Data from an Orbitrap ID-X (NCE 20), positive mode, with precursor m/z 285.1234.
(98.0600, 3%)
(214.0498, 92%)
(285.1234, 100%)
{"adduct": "[M+H]+", "candidate_formulas": "C16H16N2O3 (+0.1 ppm), C7H18FN6O3P (-0.3 ppm), C14H18F2N2S (+0.9 ppm), C8H18ClFN6O2 (-0.9 ppm), C11H19F3N2OS (-3.2 ppm); 16 CHNOPSFCl formulas within 5 ppm", "formula": "C16H16N2O3", "fragments": "214.0498 C12H8NO3+, 98.0600 C5H8NO+", "smiles": "O=C(Nc1cccc(C(=O)N2CCCC2)c1)c1ccco1"}
